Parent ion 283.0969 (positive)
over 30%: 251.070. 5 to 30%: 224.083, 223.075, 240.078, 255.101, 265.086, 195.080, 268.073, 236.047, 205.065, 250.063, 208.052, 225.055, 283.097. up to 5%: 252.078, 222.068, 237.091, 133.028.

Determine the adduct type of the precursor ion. [M+H-H2O]+. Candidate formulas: C9H18ClFN4O4 (+0.4 ppm), C8H18FN4O5P (+1.0 ppm), C17H16O5 (+1.4 ppm), C11H17N4O4P (+4.8 ppm), C10H19ClF2N4S (+5.0 ppm); 22 CHNOPSFCl formulas within 5 ppm. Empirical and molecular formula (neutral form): C17H16O5. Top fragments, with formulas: 268.073 C16H12O4+, 265.086 C17H13O3+, 255.101 C16H15O3+, 251.070 C16H11O3+, 240.078 C15H12O3+, 224.083 C15H12O2+, 223.075 C15H11O2+, 195.080 C14H11O+. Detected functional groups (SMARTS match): lactone; alcohol; methoxy; benzene ring. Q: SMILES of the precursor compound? COc1cccc(C(O)C2OC(=O)c3ccccc32)c1OC. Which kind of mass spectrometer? Orbitrap ID-X. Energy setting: NCE 30.
